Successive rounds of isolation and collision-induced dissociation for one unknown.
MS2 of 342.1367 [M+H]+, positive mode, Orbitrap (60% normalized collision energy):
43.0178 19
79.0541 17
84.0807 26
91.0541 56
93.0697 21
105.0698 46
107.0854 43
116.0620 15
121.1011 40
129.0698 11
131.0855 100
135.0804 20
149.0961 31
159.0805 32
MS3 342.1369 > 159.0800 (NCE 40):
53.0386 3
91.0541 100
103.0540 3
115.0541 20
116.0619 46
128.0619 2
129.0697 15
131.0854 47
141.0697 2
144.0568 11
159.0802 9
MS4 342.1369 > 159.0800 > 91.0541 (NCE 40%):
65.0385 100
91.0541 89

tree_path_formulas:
C16H24NO5S+ -(C5H13NO4S)-> C11H11O+
Formula	C16H23NO5S
Name	2-{2,4,6-trimethyl-3-[methyl(oxolan-3-yl)sulfamoyl]phenyl}acetic acid
Smiles	C(=O)(O)Cc1c(C)cc(C)c(S(=O)(=O)N(C)C2CCOC2)c1C
